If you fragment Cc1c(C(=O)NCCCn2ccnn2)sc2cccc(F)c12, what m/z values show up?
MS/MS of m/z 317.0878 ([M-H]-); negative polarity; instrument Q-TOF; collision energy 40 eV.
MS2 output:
145.0110	7	C9H5S-
164.0101	7	C9H5FS-
165.0178	100	C9H6FS-
